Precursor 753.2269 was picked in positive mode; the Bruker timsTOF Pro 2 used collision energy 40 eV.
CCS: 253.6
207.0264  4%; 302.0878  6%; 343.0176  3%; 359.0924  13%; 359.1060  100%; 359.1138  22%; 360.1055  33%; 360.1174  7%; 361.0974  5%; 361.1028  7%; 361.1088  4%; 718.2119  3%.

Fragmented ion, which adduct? [2M+H]+
Give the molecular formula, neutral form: C18H20N2O5S
What's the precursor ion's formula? C36H41N4O10S2+
Total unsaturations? 10
Predicted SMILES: CNS(=O)(=O)c1ccc(CCC(=O)NCc2ccc(C(=O)O)cc2)cc1
